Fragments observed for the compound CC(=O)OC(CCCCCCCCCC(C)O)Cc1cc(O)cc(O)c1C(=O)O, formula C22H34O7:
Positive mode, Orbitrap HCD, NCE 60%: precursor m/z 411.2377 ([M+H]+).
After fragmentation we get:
55.0540 (999, C4H7+), 67.0540 (633, C5H7+), 69.0696 (569, C5H9+), 81.0697 (638, C6H9+), 95.0855 (660, C7H11+), 149.0597 (568, C9H9O2+), 161.0598 (674, C10H9O2+), 167.0335 (791, C8H7O4+)
